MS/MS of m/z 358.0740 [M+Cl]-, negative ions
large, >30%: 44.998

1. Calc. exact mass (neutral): 323.1052
2. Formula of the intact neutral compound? C13H17N5O3S
3. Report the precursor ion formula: C13H17ClN5O3S-
4. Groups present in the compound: alcohol, sulfonamide, benzene ring, pyrrolidine
5. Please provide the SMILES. Cn1nnnc1-c1cccc(S(=O)(=O)N2CCC(CO)C2)c1
6. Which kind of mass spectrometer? Orbitrap ID-X
7. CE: NCE 60
